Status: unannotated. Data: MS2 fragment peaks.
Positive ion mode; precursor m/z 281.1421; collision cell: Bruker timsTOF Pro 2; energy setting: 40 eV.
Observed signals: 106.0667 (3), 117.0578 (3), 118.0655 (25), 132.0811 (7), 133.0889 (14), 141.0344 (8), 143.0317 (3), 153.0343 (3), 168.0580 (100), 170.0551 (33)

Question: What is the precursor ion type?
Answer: [M+H]+
Question: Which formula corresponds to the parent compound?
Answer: C15H21ClN2O
Question: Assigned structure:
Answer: Cc1cc(Cl)ccc1NC(C)C(=O)NC1CCCC1
Question: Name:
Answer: 2-[(4-chloro-2-methylphenyl)amino]-N-cyclopentylpropanamide
